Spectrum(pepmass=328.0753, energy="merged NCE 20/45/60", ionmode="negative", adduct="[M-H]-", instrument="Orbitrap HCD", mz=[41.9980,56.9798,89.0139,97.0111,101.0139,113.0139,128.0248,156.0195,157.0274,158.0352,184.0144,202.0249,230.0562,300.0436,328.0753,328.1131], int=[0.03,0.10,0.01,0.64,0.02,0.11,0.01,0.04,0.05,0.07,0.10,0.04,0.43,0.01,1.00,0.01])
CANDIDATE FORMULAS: C19H11F4N (-0.6 ppm), C10H16N7O2PS (+0.6 ppm), C16H15N3O3S (-2.5 ppm), C16H12FN3O4 (+4.2 ppm), C9H21ClN5O2PS (-5.0 ppm); 38 CHNOPSFCl formulas within 5 ppm
FORMULA: C16H15N3O3S
PRECURSOR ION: C16H14N3O3S-
RDBE: 11
SMILES: c1c(NC(=O)c2cc(C)cs2)ccn2ncc(C(=O)OCC)c12
